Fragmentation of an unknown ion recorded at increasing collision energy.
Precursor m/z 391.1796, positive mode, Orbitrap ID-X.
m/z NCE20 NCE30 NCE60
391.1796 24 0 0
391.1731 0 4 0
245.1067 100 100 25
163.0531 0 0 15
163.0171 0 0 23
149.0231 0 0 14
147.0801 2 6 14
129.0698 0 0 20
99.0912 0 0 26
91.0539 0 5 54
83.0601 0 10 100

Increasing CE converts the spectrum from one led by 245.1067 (C9H17N4O2S+) to one led by 83.0601 (C4H7N2+).
- Name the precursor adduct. [M+H]+
- Exercise: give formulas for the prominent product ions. 245.1067 C9H17N4O2S+; 163.0531 C5H11N2O2S+; 147.0801 C10H11O+; 129.0698 C10H9+; 99.0912 C5H11N2+; 91.0539 C7H7+; 83.0601 C4H7N2+
- State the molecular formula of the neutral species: C19H26N4O3S
- Structure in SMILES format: Cn1cnc(S(=O)(=O)N2CCCN(C(=O)CCCc3ccccc3)CC2)c1
